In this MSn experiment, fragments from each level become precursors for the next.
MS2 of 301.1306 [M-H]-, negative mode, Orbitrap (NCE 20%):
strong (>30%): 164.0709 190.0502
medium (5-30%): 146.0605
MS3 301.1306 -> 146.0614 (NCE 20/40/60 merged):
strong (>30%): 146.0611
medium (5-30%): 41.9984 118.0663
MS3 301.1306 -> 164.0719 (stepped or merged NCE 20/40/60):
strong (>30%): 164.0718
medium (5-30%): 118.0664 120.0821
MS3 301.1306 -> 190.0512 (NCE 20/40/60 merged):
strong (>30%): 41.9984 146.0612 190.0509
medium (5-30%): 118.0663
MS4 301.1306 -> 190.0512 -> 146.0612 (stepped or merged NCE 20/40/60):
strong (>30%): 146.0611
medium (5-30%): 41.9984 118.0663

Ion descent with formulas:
C15H17N4O3- -(C6H9N3O2)-> C9H8NO-
C15H17N4O3- -(C6H7N3O)-> C9H10NO2-
C15H17N4O3- -(C5H9N3)-> C10H8NO3- -(CO2)-> C9H8NO-
1. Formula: C15H18N4O3
2. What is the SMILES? CCn1ccc(NC(=O)Nc2cccc(CCC(=O)O)c2)n1
